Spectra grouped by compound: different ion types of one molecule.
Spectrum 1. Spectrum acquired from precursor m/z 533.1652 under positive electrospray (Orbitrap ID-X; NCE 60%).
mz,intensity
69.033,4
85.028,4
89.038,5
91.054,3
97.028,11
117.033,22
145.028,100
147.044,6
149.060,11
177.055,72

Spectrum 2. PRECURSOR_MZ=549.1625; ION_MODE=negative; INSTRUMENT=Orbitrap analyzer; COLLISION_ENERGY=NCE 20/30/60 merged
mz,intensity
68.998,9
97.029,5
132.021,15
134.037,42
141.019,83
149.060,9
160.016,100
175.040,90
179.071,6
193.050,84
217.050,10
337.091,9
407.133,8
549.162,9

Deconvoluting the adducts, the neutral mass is 550.1685 from 533.1652 as [M+H-H2O]+, 550.1698 from 549.1625 as [M-H]-.
Question: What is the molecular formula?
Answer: C26H30O13
Question: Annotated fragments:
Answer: from the [M+H-H2O]+ precursor, 177.055 C10H9O3+, 149.060 C9H9O2+, 145.028 C9H5O2+, 117.033 C8H5O+, 97.028 C5H5O2+
Question: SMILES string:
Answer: C=CC1C(OC2OC(CO)C(O)C(OC(=O)C=Cc3ccc(O)c(OC)c3)C2O)OC=C2C(=O)OCCC21O
